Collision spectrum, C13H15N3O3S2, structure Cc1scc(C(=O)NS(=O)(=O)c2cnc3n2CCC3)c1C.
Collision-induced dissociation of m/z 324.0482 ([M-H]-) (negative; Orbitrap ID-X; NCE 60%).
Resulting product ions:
95.0248 <100>
111.0272 <63> = C6H7S-
107.0612 <30> = C6H7N2-
105.0456 <25> = C6H5N2-
70.9957 <23>
41.9982 <21> = CNO-
63.9621 <16> = O2S-
171.0230 <12> = C6H7N2O2S-
186.0341 <10> = C6H8N3O2S-
96.0037 <9> = C5H4S-
77.9652 <6> = NO2S-
187.0180 <5>
